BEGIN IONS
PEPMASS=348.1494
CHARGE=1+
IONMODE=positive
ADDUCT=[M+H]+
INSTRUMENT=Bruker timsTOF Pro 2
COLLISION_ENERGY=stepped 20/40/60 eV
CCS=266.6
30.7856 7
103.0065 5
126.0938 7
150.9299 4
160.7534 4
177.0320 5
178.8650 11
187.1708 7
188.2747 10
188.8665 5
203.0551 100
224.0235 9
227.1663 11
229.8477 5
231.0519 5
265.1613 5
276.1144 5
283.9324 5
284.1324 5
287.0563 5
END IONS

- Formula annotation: C16H21N5O2S
- Which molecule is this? 6-{5-methyl-4-[3-(methylsulfanyl)azepane-1-carbonyl]-1H-pyrazol-1-yl}-2,3-dihydropyridazin-3-one
- Canonical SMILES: CSC1CCCCN(C(=O)c2cnn(-c3ccc(=O)[nH]n3)c2C)C1
